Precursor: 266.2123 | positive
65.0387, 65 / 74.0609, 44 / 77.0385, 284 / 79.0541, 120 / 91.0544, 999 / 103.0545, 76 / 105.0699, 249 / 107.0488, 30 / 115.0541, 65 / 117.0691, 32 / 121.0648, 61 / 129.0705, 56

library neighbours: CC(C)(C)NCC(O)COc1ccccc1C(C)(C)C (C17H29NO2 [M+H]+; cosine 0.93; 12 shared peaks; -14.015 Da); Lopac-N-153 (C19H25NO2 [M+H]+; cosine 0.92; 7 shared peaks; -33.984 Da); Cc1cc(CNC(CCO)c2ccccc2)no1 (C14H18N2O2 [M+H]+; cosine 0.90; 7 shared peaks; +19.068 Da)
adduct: [M+H]+
neutral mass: 265.2042
formula: C16H27NO2
fragments: 105.0699 C8H9+; 103.0545 C8H7+; 91.0544 C7H7+; 79.0541 C6H7+; 77.0385 C6H5+
smiles: CC(C)NCC(O)COc1ccccc1C(C)(C)C
name: 1-(2-tert-butylphenoxy)-3-[(propan-2-yl)amino]propan-2-ol
instrument: Bruker timsTOF Pro 2
collision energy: 60 eV
ccs: 164.8
